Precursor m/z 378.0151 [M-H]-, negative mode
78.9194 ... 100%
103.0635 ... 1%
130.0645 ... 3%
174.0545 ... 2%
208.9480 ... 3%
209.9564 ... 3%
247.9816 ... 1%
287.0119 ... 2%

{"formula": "C17H15BrFNO3", "fragments": "78.9194 Br-", "smiles": "O=C(CCc1ccc(C(=O)O)cc1)NCc1cc(Br)ccc1F", "instrument": "Bruker timsTOF Pro 2", "collision_energy": "40 eV", "ccs": "173.7"}
